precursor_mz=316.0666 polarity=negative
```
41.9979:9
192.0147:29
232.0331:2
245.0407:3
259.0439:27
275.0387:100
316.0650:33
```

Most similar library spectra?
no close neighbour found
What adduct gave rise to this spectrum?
[M-H]-
Neutral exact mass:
317.0747
Top-ranked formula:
C14H12FN5OS
Precursor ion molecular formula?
C14H11FN5OS-
Which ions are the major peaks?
192.0147 C9H5FN2S-
Assigned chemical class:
Thiazoles
What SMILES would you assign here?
CC(=NNc1nc(-c2ccc(F)cc2)cs1)c1nonc1C
Which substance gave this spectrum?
N-[4-(4-Fluoro-phenyl)-3H-thiazol-2-ylidene]-N'-[1-(4-methyl-furazan-3-yl)-ethylidene]-hydrazine
Which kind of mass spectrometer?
Orbitrap ID-X
CE:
NCE 20
